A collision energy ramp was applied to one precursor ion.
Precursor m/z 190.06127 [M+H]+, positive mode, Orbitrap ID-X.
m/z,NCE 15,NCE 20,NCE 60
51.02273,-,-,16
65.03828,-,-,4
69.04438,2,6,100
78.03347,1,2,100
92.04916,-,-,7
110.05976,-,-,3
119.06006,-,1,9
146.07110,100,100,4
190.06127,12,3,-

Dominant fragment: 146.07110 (C8H8N3+) at low energy, 78.03347 (C5H4N+) at high energy.
Question: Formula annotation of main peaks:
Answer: 146.07110 C8H8N3+; 78.03347 C5H4N+; 69.04438 C3H5N2+
Question: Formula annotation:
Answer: C9H7N3O2
Question: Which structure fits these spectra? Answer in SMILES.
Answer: O=C(O)c1cc(-n2ccnc2)ccn1
